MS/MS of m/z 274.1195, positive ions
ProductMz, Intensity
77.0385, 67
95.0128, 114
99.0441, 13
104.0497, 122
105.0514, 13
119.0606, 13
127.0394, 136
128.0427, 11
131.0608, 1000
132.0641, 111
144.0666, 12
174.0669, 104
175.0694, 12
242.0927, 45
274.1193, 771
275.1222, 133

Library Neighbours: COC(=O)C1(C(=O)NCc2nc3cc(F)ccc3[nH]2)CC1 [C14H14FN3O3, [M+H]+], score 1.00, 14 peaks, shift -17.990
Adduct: [M+H]+
Neutral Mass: 273.1113
Candidate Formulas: C9H18F3N3OS (-0.2 ppm), C14H15N3O3 (+3.2 ppm), C14H15F4N (-6.7 ppm), C9H15F4N3O2 (+8.0 ppm); 24 CHNOPSFCl formulas within 10 ppm
Formula: C14H15N3O3
Precursor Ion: C14H16N3O3+
Diagnostic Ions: 77.0385 = phenyl
Smiles: COC(=O)C1(C(=O)NCc2nc3ccccc3[nH]2)CC1
Instrument: Bruker timsTOF Pro 2
Collision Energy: stepped 20/40/60 eV
Ccs: 164.4
